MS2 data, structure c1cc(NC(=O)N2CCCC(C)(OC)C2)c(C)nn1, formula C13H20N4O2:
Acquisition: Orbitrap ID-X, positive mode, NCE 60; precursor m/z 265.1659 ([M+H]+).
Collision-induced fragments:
136.0504	100
98.0962	65
84.0805	28
70.0649	25
97.0884	18
96.0805	16
82.0649	14
42.0337	10
69.0696	9
44.0494	8
81.0697	8
83.0727	7
56.0493	7
112.1118	7
108.0553	6
79.0540	5
124.0754	5
111.0551	5
55.0541	5
110.0962	5
